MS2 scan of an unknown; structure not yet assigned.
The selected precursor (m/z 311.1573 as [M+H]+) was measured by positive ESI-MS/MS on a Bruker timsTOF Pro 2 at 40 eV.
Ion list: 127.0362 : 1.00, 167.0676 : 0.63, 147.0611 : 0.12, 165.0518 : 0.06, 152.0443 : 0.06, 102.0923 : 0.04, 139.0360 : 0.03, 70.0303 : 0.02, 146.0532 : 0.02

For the [M+H]+ case the neutral comes to 311.1573 - 1.0073 = 310.1500 Da.
Accurate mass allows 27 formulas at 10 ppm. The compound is C16H20F2N2O2 (+2.4 ppm, 7 rings plus double bonds).
Assigned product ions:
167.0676 C10H9F2+, loss of C6H12N2O2
165.0518 C10H7F2+, loss of C6H14N2O2
152.0443 C9H6F2+, loss of C7H15N2O2
139.0360 C8H5F2+, loss of C8H16N2O2
127.0362 C7H5F2+, loss of C9H16N2O2
102.0923 C5H12NO+, loss of C11H9F2NO
Product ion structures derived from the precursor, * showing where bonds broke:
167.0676 *C(c1cc(F)ccc1F)C1CC1
165.0518 *C(c1cc(F)ccc1F)C1CC1
127.0362 *C(*)c1cc(F)ccc1F
102.0923 *N1CCOCC1C
Candidate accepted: CC1COCCN1C(=O)NC(c1cc(F)ccc1F)C1CC1, C16H20F2N2O2.
